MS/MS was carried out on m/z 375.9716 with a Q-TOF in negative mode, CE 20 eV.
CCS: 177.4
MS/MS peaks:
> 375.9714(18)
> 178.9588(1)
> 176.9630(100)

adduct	[M-H]-
formula	C13H7Cl2F2N3O4
groups	amide; benzene ring; aryl chloride
smiles	O=c1c(Cl)c(Cl)cnn1CC(=O)Nc1ccc2c(c1)OC(F)(F)O2
